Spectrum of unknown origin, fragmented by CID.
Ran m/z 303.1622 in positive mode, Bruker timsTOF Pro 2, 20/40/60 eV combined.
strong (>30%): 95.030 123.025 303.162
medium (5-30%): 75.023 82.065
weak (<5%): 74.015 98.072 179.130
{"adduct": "[M+H]+", "neutral_mass": "302.1543", "precursor_ion": "C16H20FN4O+", "fragments": "123.025 C7H4FO+; 98.072 C4H8N3+; 95.030 C6H4F+; 82.065 C5H8N+; 75.023 C6H3+", "formula": "C16H19FN4O", "rdbe": "9", "smiles": "CCn1cnnc1C1CCN(C(=O)c2cccc(F)c2)CC1", "name": "4-(4-ethyl-4H-1,2,4-triazol-3-yl)-1-(3-fluorobenzoyl)piperidine"}
